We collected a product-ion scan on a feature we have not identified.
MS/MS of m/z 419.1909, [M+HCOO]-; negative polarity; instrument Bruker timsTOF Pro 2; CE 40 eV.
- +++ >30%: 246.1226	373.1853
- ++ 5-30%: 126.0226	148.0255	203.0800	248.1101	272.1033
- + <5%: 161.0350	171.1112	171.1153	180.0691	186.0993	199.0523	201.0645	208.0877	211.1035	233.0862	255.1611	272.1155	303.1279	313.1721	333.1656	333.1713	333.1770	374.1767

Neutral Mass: 374.1930
Precursor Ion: C18H26F3N4O4-
Fragments: 373.1853 C17H24F3N4O2-, 246.1226 C11H15F3N3-, 148.0255 C5H3F3N2-
Neutral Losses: CH2O2 (formic acid from the adduct) to 373.1853
Formula: C17H25F3N4O2
Rdbe: 6
Groups: amide; tertiary amine; imidazole; trifluoromethyl
Smiles: FC(F)(F)c1cn2c(n1)CCC(CN(C)CC(=O)NC1CCOCC1)C2
